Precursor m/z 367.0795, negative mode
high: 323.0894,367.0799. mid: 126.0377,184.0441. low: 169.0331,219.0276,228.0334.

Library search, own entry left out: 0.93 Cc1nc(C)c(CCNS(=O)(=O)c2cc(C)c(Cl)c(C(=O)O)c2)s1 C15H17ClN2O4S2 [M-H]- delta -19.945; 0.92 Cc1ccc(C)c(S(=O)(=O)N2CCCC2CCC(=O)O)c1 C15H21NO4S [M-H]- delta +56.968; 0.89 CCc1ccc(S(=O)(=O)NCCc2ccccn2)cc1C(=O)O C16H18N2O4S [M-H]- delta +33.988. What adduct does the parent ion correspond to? [M-H]-. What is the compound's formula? C16H20N2O4S2. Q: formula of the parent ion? C16H19N2O4S2-. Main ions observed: 323.0894 C15H19N2O2S2-; 184.0441 C8H10NO2S-; 126.0377 C6H8NS-. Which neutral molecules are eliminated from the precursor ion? CO2 (carbon dioxide) to 323.0894. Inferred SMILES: Cc1nc(C)c(CCNS(=O)(=O)c2cc(C(=O)O)c(C)cc2C)s1. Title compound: 5-{[2-(2,4-dimethyl-1,3-thiazol-5-yl)ethyl]sulfamoyl}-2,4-dimethylbenzoic acid. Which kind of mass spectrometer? Bruker timsTOF Pro 2. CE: 20 eV. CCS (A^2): 184.3.
